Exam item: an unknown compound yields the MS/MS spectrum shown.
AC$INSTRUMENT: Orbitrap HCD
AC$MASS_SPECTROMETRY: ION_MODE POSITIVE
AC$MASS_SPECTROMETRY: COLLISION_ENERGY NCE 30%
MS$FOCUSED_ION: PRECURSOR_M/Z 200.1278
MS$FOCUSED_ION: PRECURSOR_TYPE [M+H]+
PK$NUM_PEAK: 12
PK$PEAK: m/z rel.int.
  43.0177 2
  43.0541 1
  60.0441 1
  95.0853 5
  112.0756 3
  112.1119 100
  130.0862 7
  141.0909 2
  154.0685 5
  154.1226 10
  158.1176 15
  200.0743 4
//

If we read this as [M+H]+, the neutral should be 200.1278 - 1.0073 = 199.1205 Da.
Formula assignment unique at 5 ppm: C10H17NO3 (err -1.6 ppm, RDBE 3).
Sub-formulas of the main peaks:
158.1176 C8H16NO2+, loss of ketene (C2H2O)
154.1226 C9H16NO+, loss of formic acid (or H2O + CO) (CH2O2)
130.0862 C6H12NO2+, loss of C4H6O
112.1119 C7H14N+, loss of C3H4O3
95.0853 C7H11+, loss of C3H7NO3
Possible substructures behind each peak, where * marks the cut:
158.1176 *NC1(C(=O)O)CCCCCC1
154.1226 *C1(NC(C)=O)CCCCCC1
112.1119 *NC1(*)CCCCCC1
95.0853 *C1(*)CCCCCC1
The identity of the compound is CC(=O)NC1(C(=O)O)CCCCCC1, formula C10H17NO3.
